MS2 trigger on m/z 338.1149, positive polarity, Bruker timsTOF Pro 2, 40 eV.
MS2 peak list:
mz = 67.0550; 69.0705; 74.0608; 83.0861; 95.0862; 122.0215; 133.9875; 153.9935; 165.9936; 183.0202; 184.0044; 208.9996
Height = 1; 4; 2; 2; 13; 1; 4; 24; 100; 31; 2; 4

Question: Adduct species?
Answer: [M+H]+
Question: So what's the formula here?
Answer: C13H18F3N3O2S
Question: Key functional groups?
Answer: urea; thiazole; trifluoromethyl
Question: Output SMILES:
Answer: CC1(C)CC(NC(=O)NCc2nc(C(F)(F)F)cs2)CCO1
